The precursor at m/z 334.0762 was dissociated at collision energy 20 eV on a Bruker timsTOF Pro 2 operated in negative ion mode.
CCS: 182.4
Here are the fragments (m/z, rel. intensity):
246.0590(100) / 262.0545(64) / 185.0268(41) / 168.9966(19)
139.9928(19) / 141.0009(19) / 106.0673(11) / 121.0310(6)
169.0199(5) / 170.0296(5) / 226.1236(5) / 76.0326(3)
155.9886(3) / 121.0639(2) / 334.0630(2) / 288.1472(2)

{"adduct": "[M-H]-", "candidate_formulas": "C8H19ClFN5O4S (+1.3 ppm), C11H16Cl2FN7 (+1.9 ppm), C16H17NO5S (+2.2 ppm), C8H16ClF2N5O5 (+8.0 ppm); 80 CHNOPSFCl formulas within 10 ppm", "formula": "C16H17NO5S", "precursor_ion": "C16H16NO5S-", "fragments": "262.0545 C13H12NO3S-, 246.0590 C13H12NO2S-, 185.0268 C8H9O3S-", "smiles": "CCOc1ccc(S(=O)(=O)Nc2ccc(C)cc2)cc1C(=O)O"}
